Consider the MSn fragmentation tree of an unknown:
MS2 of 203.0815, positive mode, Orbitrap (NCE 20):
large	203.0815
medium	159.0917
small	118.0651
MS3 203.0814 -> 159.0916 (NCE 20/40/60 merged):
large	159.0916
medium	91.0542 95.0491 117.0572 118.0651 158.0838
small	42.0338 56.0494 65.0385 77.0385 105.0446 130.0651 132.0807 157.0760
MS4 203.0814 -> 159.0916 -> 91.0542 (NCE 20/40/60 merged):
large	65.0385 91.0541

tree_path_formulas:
C11H11N2O2+ -(CO2)-> C10H11N2+
Adduct: [M+H]+
Formula: C11H10N2O2
Smiles: C(=O)(O)c1ccc(-n2ccc(C)n2)cc1
